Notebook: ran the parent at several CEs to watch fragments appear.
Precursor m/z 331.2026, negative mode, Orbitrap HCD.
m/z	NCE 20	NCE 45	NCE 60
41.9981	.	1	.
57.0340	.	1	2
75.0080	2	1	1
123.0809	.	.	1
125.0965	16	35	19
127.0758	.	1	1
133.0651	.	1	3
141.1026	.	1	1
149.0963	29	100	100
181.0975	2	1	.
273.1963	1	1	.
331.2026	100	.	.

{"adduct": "[M-H]-", "formula": "C19H28N2O3", "smiles": "CC(C)(C)c1ccc(OCC(=O)NNC(=O)C2CCCCC2)cc1"}
